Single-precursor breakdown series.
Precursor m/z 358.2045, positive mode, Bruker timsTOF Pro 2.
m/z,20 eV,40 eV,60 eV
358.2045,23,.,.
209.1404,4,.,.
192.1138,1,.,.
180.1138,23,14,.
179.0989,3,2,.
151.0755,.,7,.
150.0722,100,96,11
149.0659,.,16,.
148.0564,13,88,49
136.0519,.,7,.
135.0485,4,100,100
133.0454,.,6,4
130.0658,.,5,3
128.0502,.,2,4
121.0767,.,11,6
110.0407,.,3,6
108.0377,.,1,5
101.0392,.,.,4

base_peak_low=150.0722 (C9H9FN+); base_peak_high=135.0485 (C8H6FN+)
adduct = [M+H]+
fragments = 180.1138 C9H14N3O+, 150.0722 C9H9FN+, 149.0659 C9H8FN+, 148.0564 C9H7FN+, 135.0485 C8H6FN+
formula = C19H24FN5O
smiles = CN1C(=O)CC(CNC(c2cncc(F)c2)C2CC2)C1c1cnn(C)c1
